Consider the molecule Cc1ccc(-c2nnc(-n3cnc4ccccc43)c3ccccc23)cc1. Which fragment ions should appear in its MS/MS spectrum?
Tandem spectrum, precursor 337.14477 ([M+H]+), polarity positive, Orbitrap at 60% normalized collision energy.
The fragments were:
tall: 91.05406 [C7H7+] 219.09163 [C15H11N2+] | medium: 65.03846 109.06466 119.06025 [C7H7N2+] | short: 230.07140 [C15H8N3+] 337.14453 [C22H17N4+]
